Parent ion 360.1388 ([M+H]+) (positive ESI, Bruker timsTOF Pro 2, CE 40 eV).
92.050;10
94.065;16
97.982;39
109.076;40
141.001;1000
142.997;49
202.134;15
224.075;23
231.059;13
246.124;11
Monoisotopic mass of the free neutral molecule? 359.1304. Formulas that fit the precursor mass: C18H21N3O3S (+3.2 ppm), C9H26N7O2PS2 (-3.3 ppm), C15H19F2N3O5 (+6.3 ppm); 77 CHNOPSFCl formulas within 10 ppm. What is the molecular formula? C18H21N3O3S. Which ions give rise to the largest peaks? 141.001 C6H5O2S+; 109.076 C6H9N2+. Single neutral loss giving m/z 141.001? C12H17N3O. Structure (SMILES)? C(=O)(Nc1ccc(C)cn1)C1CCCN(C(=O)c2cc(OC)cs2)C1.
